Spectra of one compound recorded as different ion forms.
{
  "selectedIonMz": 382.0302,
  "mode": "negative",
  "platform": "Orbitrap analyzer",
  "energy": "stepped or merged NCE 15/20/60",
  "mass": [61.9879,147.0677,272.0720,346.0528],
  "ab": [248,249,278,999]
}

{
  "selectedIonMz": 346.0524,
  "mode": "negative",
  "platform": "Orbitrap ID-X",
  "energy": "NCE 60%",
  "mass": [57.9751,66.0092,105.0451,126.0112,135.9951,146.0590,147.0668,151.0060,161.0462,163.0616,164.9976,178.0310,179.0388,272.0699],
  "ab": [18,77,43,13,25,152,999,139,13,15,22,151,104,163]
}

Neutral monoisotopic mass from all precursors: 347.0608 from 382.0302 as [M+Cl]-; 347.0597 from 346.0524 as [M-H]-.
Question: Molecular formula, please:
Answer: C15H14ClN5OS
Question: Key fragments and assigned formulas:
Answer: from the [M+Cl]- precursor, 346.0528 C15H13ClN5OS-; 147.0677 C7H7N4-
Question: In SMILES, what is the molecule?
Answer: Cc1cc(C)n2nc(SCC(=O)Nc3ccc(Cl)cc3)nc2n1
